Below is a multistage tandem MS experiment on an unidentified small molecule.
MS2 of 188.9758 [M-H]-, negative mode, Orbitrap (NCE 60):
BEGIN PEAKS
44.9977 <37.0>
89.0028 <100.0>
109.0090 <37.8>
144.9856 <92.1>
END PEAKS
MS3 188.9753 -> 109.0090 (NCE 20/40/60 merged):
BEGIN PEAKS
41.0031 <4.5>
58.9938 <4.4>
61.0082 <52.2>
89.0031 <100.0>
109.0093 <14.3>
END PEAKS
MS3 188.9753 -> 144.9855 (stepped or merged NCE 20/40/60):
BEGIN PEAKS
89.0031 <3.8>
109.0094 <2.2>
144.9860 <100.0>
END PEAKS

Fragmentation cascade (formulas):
C7H3ClFO3- -(CHClO2)-> C6H2FO-
C7H3ClFO3- -(CO2)-> C6H3ClFO-
Composition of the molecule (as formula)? C7H4ClFO3. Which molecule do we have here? 3-chloro-5-fluoro-4-hydroxybenzoic acid. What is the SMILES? O=C(O)c1cc(F)c(O)c(Cl)c1.
